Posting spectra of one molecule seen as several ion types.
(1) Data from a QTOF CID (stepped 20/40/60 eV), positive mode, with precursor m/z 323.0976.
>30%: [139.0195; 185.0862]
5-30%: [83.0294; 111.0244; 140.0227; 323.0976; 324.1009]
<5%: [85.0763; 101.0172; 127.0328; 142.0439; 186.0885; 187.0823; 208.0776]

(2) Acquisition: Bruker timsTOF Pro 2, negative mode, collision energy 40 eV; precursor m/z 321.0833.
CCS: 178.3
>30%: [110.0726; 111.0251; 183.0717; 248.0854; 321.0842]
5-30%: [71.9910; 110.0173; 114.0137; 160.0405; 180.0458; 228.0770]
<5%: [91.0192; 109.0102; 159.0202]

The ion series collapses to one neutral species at 322.0903 from 323.0976 as [M+H]+, 322.0906 from 321.0833 as [M-H]-.
{"formula": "C14H15FN4O2S", "fragments": "from the [M+H]+ precursor, 139.0195 C7H4FO2+; 111.0244 C6H4FO+; 83.0294 C5H4F+", "smiles": "Cc1nsc(N2CCN(C(=O)c3ccc(O)cc3F)CC2)n1"}
